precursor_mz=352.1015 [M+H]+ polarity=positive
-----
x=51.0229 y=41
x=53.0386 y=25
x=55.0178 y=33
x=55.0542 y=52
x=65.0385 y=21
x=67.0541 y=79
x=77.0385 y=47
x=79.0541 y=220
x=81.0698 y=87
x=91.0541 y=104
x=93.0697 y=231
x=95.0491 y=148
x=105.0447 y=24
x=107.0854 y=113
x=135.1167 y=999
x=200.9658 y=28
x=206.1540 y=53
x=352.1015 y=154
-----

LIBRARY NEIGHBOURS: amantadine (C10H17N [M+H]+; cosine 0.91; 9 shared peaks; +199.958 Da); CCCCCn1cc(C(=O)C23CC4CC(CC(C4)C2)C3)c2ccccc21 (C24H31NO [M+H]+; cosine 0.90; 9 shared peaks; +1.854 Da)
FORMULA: C16H22BrN3O
SMILES: O=C(CCn1cc(Br)cn1)NC12CC3CC(CC(C3)C1)C2
INSTRUMENT: Orbitrap ID-X, MSn scans merged into one pseudo-MS2
COLLISION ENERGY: merged NCE 20/30/40/60
